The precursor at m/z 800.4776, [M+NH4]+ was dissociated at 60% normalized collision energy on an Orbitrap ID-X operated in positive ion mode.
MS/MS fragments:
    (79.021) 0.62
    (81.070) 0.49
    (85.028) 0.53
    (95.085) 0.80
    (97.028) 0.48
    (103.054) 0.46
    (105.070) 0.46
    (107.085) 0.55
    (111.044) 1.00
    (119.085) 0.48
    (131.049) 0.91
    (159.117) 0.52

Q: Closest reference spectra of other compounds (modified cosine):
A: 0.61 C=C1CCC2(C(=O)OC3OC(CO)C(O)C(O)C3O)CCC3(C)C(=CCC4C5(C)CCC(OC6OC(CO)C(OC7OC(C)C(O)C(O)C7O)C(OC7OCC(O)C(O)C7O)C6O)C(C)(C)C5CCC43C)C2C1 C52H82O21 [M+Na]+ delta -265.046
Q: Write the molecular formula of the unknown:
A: C41H66O14
Q: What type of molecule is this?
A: Steroidal glycosides
Q: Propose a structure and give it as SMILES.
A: CC(=CCCC(C)C1CC(O)C2(C)C3CCC4C(C)(C)C(OC5OCC(O)C(O)C5OC5OC(CO)C(O)C(O)C5O)CCC45CC35CC(O)C12C)C(=O)O
